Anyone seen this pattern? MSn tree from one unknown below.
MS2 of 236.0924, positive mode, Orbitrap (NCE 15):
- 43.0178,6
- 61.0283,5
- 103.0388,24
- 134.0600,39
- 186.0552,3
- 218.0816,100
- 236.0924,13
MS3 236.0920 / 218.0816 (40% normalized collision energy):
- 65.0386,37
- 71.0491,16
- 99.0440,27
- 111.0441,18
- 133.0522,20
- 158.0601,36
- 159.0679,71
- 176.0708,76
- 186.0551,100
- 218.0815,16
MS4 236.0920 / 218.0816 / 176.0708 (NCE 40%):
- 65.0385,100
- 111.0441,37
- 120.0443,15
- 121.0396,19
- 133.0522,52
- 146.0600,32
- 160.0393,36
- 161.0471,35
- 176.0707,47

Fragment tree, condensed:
C12H14NO4+, minus H2O gives C12H12NO3+, minus C2H2O gives C10H10NO2+
ADDUCT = [M+H]+
FORMULA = C12H13NO4
CLASS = Benzenoids > Phenols > 1-hydroxy-2-unsubstituted benzenoids
SMILES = COC(=O)CC1CC(c2ccc(O)cc2)=NO1
NAME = 3-(4-HYDROXYPHENYL)-4,5-DIHYDRO-5-ISOXAZOLE-ACETIC ACID METHYL ESTER
